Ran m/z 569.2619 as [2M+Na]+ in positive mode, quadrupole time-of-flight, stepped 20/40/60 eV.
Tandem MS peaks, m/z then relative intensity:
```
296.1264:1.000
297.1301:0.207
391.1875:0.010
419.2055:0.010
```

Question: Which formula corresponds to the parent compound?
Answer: C16H19NO3
